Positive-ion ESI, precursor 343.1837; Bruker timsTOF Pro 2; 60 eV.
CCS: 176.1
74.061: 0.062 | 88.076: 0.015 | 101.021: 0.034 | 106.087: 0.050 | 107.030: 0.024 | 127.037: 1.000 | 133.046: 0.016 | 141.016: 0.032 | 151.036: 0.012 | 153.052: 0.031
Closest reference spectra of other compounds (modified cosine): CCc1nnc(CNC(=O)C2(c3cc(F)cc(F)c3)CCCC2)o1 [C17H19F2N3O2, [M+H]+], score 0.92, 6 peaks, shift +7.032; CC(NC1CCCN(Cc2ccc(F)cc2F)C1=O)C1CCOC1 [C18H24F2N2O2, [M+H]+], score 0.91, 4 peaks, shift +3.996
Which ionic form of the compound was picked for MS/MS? [M+H]+
Formulas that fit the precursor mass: C17H24F2N2O3 (+2.7 ppm), C14H29Cl2FN4 (+3.2 ppm), C13H23FN8S (+4.0 ppm), C12H25ClF2N6O (+5.2 ppm), C15H23F5N2O (+9.8 ppm); 45 CHNOPSFCl formulas within 10 ppm
Which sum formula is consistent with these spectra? C17H24F2N2O3
Which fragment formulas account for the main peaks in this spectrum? 127.037 C7H5F2+; 106.087 C4H12NO2+; 74.061 C3H8NO+
Propose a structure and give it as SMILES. COCC(O)CNC(=O)NCC1(c2ccc(F)cc2F)CCCC1
